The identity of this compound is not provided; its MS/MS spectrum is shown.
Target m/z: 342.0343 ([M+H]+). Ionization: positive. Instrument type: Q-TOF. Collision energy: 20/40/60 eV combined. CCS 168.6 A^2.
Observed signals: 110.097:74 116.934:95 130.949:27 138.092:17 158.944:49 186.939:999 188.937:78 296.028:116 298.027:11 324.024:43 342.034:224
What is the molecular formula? C14H16BrNO4. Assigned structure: Cc1oc(Br)cc1C(=O)N1CCC2(C(=O)O)CCCC12.
